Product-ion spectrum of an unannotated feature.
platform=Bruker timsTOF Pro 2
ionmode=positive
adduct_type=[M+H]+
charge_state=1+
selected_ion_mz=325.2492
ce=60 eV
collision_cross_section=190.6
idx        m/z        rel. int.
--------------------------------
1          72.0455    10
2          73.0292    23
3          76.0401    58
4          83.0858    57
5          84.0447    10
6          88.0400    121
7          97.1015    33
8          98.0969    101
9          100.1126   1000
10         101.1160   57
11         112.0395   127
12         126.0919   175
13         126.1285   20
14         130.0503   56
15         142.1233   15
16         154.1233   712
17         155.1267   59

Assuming [M+H]+, subtracting the adduct gives 325.2492 - 1.0073 = 324.2419 Da for the neutral.
Entry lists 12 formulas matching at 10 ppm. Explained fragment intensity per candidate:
C18H32N2O3 +1.9 ppm, 95%
C12H33N6O2P +5.1 ppm, 54%
C11H29FN8O2 +6.7 ppm, 54%
We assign C18H32N2O3, which fits the MS/MS peaks best (+1.9 ppm; RDBE = 4).
Top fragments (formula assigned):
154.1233 C9H16NO+, loss of C9H17NO2
130.0503 C5H8NO3+, loss of C13H25N
126.0919 C7H12NO+, loss of C11H21NO2
112.0395 C5H6NO2+, loss of C13H27NO
100.1126 C6H14N+, loss of C12H19NO3
98.0969 C6H12N+, loss of C12H21NO3
88.0400 C3H6NO2+, loss of C15H27NO
83.0858 C6H11+, loss of C12H22N2O3
76.0401 C2H6NO2+, loss of C16H27NO
Answer: N-[3-(azepan-1-yl)-3-oxopropyl]-2-[(3-methylcyclohexyl)oxy]acetamide; C18H32N2O3; CC1CCCC(OCC(=O)NCCC(=O)N2CCCCCC2)C1
Similar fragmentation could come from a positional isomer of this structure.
